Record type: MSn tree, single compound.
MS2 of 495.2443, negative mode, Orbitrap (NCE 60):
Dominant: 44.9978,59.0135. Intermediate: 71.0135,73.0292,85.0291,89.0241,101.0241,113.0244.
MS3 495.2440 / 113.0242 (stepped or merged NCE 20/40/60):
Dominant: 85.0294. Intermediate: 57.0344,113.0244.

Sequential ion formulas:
C22H39O12-, minus C17H34O9 gives C5H5O3-
Q: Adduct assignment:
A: [M+HCOO]-
Q: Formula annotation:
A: C21H38O10
Q: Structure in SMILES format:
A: CC(C)(OC1OC(CO)C(O)C(O)C1O)C1CCC(O)(CO)C2CC(O)C(C)(O)C2C1
Q: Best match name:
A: Atractyloside B
Q: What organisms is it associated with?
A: Atractylodes lancea, Atractylodes japonica, Atractylodes macrocephala
